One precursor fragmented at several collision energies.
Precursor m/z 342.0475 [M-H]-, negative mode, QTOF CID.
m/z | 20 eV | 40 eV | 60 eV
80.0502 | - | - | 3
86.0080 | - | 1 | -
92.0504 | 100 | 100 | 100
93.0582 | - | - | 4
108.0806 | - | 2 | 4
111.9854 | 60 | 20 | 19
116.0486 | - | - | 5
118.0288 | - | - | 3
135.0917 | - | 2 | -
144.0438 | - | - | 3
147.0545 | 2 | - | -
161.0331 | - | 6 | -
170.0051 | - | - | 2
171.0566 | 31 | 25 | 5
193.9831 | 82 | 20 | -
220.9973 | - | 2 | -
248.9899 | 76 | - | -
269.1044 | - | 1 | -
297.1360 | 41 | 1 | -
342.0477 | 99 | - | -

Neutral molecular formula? C17H14ClN3OS. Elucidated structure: O=C(Cc1cccnc1)NCc1cnc(-c2ccc(Cl)cc2)s1.
